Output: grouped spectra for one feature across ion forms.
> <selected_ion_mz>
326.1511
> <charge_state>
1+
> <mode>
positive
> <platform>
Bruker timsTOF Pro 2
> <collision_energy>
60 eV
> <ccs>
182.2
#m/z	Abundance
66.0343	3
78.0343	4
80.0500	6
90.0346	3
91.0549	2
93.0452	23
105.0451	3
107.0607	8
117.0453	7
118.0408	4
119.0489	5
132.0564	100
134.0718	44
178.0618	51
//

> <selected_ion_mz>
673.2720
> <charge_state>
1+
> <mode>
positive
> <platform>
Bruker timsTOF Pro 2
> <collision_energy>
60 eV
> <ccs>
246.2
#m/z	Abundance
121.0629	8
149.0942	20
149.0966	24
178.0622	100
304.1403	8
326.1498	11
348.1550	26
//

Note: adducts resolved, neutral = 325.1438 from 326.1511 as [M+H]+, 325.1414 from 673.2720 as [2M+Na]+.
formula: C18H19N3O3
fragments: from the [M+H]+ precursor, 178.0618 C8H8N3O2+; 134.0718 C7H8N3+; 132.0564 C7H6N3+; 119.0489 C8H7O+; 117.0453 C7H5N2+
smiles: COc1ccccc1CC(C)OC(=O)c1cnc2c(c1)ncn2C
